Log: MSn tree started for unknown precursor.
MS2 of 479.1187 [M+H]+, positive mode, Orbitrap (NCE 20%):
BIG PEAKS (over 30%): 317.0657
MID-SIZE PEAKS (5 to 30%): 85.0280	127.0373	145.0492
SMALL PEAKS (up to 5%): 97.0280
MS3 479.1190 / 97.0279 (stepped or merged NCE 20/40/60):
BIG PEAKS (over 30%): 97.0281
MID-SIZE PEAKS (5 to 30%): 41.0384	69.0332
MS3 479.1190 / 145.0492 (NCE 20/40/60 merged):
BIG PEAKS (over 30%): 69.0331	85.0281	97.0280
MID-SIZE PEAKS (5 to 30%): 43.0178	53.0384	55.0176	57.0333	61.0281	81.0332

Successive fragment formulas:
C22H23O12+, minus C17H18O10 gives C5H5O2+
C22H23O12+, minus C16H14O8 gives C6H9O4+
Proposed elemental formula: C22H22O12
Molecule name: isorhamnetin-3-O-glucoside
Q: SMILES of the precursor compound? Oc1ccc(-c2oc3cc(O)cc(O)c3c(=O)c2OC2OC(CO)C(O)C(O)C2O)cc1OC
